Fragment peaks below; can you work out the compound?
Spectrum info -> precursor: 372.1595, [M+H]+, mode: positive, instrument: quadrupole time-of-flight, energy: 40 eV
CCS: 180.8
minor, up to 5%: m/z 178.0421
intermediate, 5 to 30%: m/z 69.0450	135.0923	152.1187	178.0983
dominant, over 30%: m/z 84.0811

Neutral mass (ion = [M+H]+): 372.1595 - 1.0073 = 371.1522 Da.
Mass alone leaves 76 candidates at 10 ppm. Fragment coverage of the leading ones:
C14H19F2N7O3 +1.3 ppm, 100%
C17H21N7OS -1.6 ppm, 100%
C11H20F3N7O4 -1.8 ppm, 100%
C19H22ClN5O +2.5 ppm, 100%
Coverage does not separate C19H22ClN5O from C14H19F2N7O3; the formula is C19H22ClN5O (+2.5 ppm, RDBE 11).
Annotated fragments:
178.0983 C9H12N3O+, loss of C10H11ClN2
152.1187 C8H14N3+, loss of C11H9ClN2O
135.0923 C8H11N2+, loss of C11H12ClN3O
84.0811 C5H10N+, loss of C14H13ClN4O; tetrahydropyridinium (piperidine type)
69.0450 C3H5N2+, loss of C16H18ClN3O
For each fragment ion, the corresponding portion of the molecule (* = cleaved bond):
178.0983 *C(=O)N1CCCCC1c1ncc[nH]1
152.1187 *N1CCCCC1c1ncc[nH]1
135.0923 *CCCCC(*)c1ncc[nH]1
84.0811 *C1CCCCN1*
Identified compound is N-[2-(5-chloro-1H-indol-3-yl)ethyl]-2-(1H-imidazol-2-yl)piperidine-1-carboxamide; C19H22ClN5O; O=C(NCCc1c[nH]c2ccc(Cl)cc12)N1CCCCC1c1ncc[nH]1
